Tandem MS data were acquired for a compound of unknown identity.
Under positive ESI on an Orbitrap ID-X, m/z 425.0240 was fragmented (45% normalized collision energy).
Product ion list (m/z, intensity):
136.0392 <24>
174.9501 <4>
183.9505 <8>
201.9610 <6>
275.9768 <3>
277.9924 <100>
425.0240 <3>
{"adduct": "[M+H]+", "formula": "C19H13BrN4O3", "smiles": "Brc1cn2c(Nc3ccc4c(c3)OCO4)c(-c3cccc(O)c3)nc2cn1", "name": "3-{3-[(2H-1,3-BENZODIOXOL-5-YL)AMINO]-6-BROMOIMIDAZO[1,2-A]PYRAZIN-2-YL}PHENOL"}
